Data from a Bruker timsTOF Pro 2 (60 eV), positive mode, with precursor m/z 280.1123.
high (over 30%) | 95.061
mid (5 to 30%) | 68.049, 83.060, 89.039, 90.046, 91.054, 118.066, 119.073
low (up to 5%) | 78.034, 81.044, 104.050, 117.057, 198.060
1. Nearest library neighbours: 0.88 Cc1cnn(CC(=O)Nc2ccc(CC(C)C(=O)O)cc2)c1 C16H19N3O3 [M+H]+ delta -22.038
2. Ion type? [M+H]+
3. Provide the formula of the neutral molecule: C13H17N3O2S
4. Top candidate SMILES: CS(=O)(=O)c1cc(NCc2ccnn2C)ccc1C
